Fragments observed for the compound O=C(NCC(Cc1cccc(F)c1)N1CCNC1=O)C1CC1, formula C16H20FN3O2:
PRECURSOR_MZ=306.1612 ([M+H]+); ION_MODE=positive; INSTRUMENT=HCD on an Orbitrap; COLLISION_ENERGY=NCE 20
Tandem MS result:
69.033; 11 | 87.055; 3 | 112.076; 3 | 135.061; 3 | 220.124; 31 | 221.109; 100 | 238.135; 69 | 289.135; 5 | 306.162; 83
